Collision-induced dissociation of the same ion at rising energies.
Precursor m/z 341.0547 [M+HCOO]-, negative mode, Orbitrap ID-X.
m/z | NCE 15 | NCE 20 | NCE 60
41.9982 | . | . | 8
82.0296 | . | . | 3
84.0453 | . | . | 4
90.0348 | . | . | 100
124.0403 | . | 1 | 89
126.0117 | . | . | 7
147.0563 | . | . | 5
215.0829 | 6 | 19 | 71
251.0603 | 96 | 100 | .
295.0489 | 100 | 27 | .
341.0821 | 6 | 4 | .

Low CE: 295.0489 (C13H12ClN2O4-) most intense. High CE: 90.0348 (C6H4N-) most intense.
Q: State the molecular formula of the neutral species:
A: C13H13ClN2O4
Q: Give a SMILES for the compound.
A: O=C(CNC(=O)C1CC1)Nc1ccc(Cl)c(C(=O)O)c1
